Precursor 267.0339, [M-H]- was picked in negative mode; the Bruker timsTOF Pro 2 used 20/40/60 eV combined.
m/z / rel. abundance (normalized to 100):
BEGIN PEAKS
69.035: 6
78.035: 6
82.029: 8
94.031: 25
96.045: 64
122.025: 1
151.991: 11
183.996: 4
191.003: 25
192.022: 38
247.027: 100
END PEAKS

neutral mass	268.0415
precursor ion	C12H9ClFN2O2-
fragments	247.027 C12H8ClN2O2-, 151.991 C7H3ClNO-, 96.045 C5H6NO-
neutral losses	FH (hydrogen fluoride) to 247.027
formula	C12H10ClFN2O2
rdbe	8
groups	amide, benzene ring, aryl fluoride, aryl chloride
smiles	Cc1cc(CC(=O)Nc2ccc(Cl)cc2F)no1
